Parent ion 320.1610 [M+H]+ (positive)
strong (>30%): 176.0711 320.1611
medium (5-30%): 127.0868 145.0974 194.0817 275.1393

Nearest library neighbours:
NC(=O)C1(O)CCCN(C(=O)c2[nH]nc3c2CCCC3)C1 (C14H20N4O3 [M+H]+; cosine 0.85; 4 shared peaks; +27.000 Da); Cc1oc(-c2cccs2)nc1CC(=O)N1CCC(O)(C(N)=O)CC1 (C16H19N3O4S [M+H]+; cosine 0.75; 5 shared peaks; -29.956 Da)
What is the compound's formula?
C16H21N3O4
Peak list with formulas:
275.1393 C15H19N2O3+, 176.0711 C10H10NO2+, 145.0974 C6H13N2O2+, 127.0868 C6H11N2O+
Which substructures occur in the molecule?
amide, alcohol, pyridine, piperidine
Annotated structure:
c12[nH]c(=O)c(C(=O)N3CCCC(O)(C(N)=O)C3)cc1CCCC2
MS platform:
Bruker timsTOF Pro 2
Energy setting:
20 eV
Collision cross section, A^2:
173.4
